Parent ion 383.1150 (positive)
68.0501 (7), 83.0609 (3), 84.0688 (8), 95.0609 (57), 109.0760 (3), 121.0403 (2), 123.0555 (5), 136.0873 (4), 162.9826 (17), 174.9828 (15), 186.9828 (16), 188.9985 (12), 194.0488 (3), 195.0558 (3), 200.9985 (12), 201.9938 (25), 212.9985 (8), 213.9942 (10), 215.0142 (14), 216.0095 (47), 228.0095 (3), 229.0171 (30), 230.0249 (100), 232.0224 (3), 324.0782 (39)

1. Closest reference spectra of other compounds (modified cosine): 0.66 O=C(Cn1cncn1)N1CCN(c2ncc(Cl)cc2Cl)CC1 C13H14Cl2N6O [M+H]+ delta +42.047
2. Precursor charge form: [M+H]+
3. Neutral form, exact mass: 382.1076
4. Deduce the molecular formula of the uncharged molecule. C16H20Cl2N6O
5. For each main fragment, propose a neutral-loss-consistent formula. 324.0782 C14H16Cl2N5+, 230.0249 C9H10Cl2N3+, 216.0095 C8H8Cl2N3+, 201.9938 C7H6Cl2N3+, 186.9828 C7H5Cl2N2+, 174.9828 C6H5Cl2N2+, 162.9826 C5H5Cl2N2+, 95.0609 C5H7N2+
6. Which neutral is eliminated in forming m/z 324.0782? C2H5NO
7. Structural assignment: O=C(C(NC)c1cnn(C)c1)N1CCN(c2ncc(Cl)cc2Cl)CC1
8. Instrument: Bruker timsTOF Pro 2
9. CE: 40 eV
10. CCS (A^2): 194.6
